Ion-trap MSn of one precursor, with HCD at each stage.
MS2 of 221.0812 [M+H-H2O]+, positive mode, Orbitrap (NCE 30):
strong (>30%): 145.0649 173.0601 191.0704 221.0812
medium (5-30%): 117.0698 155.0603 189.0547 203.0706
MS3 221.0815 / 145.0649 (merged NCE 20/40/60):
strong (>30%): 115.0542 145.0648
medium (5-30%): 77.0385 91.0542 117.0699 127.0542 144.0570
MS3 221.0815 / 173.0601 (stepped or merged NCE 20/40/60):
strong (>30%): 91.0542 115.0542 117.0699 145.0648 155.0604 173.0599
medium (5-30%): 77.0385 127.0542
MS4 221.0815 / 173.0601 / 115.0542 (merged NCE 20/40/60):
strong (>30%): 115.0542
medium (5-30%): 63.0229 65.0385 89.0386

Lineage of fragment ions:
C12H13O4+, minus C2H4O3 gives C10H9O+
C12H13O4+, minus CH4O2 gives C11H9O2+, minus C2H2O2 gives C9H7+
What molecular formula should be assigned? C12H14O5. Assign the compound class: Benzenoids / Tetralins. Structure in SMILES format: COc1cc2c(c(O)c1CO)C(=O)CCC2O.
